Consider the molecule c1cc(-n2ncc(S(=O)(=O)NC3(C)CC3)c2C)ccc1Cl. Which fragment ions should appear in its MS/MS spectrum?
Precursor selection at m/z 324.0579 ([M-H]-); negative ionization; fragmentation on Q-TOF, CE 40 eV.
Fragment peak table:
peak_mz = { 126.0107, 149.0034, 150.0115, 175.0066, 190.0304, 191.0383, 255.0006, 270.0118, 283.0319 };
rel = { 5, 8, 35, 4, 6, 100, 6, 3, 2 };
